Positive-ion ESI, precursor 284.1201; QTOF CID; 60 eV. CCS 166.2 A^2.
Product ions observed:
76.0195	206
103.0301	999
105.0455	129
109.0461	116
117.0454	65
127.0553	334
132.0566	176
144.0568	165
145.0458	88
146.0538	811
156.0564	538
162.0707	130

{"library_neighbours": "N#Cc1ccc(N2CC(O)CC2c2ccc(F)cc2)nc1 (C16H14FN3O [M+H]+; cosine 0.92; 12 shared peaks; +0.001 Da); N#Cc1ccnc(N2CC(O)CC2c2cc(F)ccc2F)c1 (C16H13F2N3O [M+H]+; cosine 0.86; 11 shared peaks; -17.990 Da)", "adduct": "[M+H]+", "formula": "C16H14FN3O", "precursor_ion": "C16H15FN3O+", "fragments": "162.0707 C10H9FN+, 146.0538 C10H7F+, 109.0461 C7H6F+", "smiles": "c1cc(C2CC(O)CN2c2cc(C#N)ccn2)ccc1F"}
